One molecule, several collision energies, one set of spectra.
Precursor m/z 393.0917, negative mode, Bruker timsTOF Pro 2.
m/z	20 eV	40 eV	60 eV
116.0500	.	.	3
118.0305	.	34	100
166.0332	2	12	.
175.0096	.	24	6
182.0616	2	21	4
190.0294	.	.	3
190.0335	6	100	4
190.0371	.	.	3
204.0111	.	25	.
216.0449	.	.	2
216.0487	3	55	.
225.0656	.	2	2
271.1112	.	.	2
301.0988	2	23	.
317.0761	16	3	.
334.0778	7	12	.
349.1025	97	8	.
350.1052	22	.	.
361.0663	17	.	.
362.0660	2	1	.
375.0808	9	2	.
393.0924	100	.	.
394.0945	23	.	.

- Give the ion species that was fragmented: [M-H]-
- State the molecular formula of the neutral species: C21H18N2O4S
- Proper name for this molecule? 2-[2-(2-methoxyphenyl)-1,3-thiazole-4-carbonyl]-1,2,3,4-tetrahydroisoquinoline-3-carboxylic acid
- SMILES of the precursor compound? COc1ccccc1-c1nc(C(=O)N2Cc3ccccc3CC2C(=O)O)cs1
